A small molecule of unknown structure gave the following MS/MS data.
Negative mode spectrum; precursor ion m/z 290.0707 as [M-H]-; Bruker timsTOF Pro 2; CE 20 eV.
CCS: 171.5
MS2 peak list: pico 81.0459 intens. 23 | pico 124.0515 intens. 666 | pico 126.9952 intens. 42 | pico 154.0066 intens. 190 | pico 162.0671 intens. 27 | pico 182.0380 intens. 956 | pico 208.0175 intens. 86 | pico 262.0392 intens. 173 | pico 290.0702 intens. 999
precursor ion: C14H13ClN3O2-
neutral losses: C2H4 (ethylene) to 262.0392
formula: C14H14ClN3O2
groups: amide; benzene ring; imidazole; aryl chloride
smiles: Cc1[nH]cnc1C(=O)NC1CCOc2c(Cl)cccc21
